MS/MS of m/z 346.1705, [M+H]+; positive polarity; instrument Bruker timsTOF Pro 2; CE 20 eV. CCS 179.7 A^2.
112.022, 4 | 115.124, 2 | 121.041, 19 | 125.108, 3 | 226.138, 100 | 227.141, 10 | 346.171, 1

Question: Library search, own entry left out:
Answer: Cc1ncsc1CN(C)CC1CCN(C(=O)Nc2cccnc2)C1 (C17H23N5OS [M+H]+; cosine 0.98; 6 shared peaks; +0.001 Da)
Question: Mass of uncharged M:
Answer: 345.1623
Question: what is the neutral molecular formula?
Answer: C17H23N5OS
Question: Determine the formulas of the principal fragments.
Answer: 226.138 C11H20N3S+, 121.041 C6H5N2O+, 112.022 C5H6NS+
Question: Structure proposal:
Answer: Cc1ncsc1CN(C)CC1CCN(C(=O)Nc2ccncc2)C1
